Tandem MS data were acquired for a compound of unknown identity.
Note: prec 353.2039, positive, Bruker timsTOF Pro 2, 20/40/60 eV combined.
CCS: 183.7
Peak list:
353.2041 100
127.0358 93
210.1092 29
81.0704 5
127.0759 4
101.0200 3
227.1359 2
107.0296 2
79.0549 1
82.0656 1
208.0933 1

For [M+H]+ the neutral molecule weighs 353.2039 - 1.0073 = 352.1966.
Of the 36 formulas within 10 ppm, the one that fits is C19H26F2N2O2 (+1.1 ppm, RDBE 7).
Taking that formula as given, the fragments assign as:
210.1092 C12H14F2N+, loss of C7H13NO2
127.0759 C7H11O2+, loss of C12H16F2N2
127.0358 C7H5F2+, loss of C12H22N2O2
81.0704 C6H9+, loss of C13H18F2N2O2
Bond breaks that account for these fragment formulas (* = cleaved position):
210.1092 *C1CCN(Cc2ccc(F)c(F)c2)CC1
127.0759 *C(=O)C1CCOC(C)C1
127.0358 *Cc1ccc(F)c(F)c1
Which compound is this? N-{1-[(3,4-difluorophenyl)methyl]piperidin-4-yl}-2-methyloxane-4-carboxamide, C19H26F2N2O2, SMILES N1(Cc2ccc(F)c(F)c2)CCC(NC(=O)C2CCOC(C)C2)CC1.
